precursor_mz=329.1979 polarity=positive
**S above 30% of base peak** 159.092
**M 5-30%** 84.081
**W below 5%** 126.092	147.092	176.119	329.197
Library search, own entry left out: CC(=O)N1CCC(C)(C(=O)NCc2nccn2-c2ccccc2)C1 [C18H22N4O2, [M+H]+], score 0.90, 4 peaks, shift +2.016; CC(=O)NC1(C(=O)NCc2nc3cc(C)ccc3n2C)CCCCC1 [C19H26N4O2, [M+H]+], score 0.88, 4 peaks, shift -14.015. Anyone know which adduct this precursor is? [M+H]+. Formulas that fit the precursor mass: C18H24N4O2 (+2.1 ppm), C15H28ClF3N2 (+4.0 ppm), C11H29N4O5P (+9.3 ppm); 29 CHNOPSFCl formulas within 10 ppm. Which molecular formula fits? C18H24N4O2. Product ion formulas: 159.092 C10H11N2+; 84.081 C5H10N+. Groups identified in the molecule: amide; benzene ring; pyrrolidine; imidazole. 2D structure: CC(=O)N1CCC(C)(C(=O)NCc2nc3cccc(C)c3n2C)C1. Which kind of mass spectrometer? Bruker timsTOF Pro 2. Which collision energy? 40 eV. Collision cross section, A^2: 176.1.
